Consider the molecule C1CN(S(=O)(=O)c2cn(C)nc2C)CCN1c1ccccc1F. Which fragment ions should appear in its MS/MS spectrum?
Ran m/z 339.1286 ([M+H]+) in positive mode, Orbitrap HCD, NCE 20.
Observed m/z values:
339.128 [100]  180.106 [72]  179.098 [52]
243.060 [14]  138.071 [14]  159.022 [3]
